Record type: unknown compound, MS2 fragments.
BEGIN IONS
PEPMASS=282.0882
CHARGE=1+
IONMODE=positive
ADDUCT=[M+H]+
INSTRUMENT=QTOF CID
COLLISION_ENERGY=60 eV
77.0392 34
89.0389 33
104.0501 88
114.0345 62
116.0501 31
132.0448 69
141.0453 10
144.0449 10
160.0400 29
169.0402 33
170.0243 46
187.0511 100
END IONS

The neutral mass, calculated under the [M+H]+ assumption, is 282.0882 - 1.0073 = 281.0809 Da.
At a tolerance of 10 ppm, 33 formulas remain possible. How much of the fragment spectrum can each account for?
C12H12FN3O4 -0.9 ppm, 86%
C15H11N3O3 +3.1 ppm, 100%
C10H12ClN7O +6.2 ppm, 94%
C9H12N7O2P +6.8 ppm, 100%
C8H8FN9O2 +8.6 ppm, 100%
Fragment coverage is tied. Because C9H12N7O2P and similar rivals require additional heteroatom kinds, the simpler C15H11N3O3 is chosen (+3.1 ppm; RDBE 12).
Sub-formulas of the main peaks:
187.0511 C10H7N2O2+, loss of C5H5NO
170.0243 C10H4NO2+, loss of C5H8N2O
169.0402 C10H5N2O+, loss of C5H7NO2
141.0453 C9H5N2+, loss of C6H7NO3
77.0392 C6H5+, loss of C9H7N3O3; phenyl
Structure: C#CCNC(=O)Cn1cnc2c(oc3ccccc32)c1=O (C15H11N3O3).
